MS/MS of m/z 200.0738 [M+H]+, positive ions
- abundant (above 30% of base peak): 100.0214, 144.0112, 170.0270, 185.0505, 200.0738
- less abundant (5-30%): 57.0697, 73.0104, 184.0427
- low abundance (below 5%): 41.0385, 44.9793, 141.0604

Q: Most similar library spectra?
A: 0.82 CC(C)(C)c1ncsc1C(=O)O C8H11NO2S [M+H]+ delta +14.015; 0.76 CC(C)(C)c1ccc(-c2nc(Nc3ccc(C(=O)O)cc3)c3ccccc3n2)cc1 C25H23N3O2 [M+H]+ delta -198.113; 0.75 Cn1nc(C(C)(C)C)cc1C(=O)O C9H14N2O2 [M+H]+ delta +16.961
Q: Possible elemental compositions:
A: C9H13NO2S (-0.9 ppm), C7H7F2N5 (-2.2 ppm), C6H11F2NO4 (+4.6 ppm); 4 CHNOPSFCl formulas within 5 ppm
Q: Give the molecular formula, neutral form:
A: C9H13NO2S
Q: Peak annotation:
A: 185.0505 C8H11NO2S+, 184.0427 C8H10NO2S+, 170.0270 C7H8NO2S+, 144.0112 C5H6NO2S+, 100.0214 C4H6NS+, 57.0697 C4H9+
Q: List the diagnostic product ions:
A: 57.0697 = butyl cation
Q: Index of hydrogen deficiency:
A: 4
Q: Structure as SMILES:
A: Cc1nc(C(C)(C)C)sc1C(=O)O
Q: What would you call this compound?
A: 2-tert-butyl-4-methyl-1,3-thiazole-5-carboxylic acid
Q: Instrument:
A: Orbitrap ID-X
Q: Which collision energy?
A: NCE 45%
